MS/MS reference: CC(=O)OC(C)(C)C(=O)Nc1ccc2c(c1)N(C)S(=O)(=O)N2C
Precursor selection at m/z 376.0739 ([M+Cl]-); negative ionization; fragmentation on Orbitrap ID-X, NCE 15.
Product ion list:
234.1234   12% | 276.1343   45% | 298.0849   14% | 340.0962   100% | 376.0742   18%
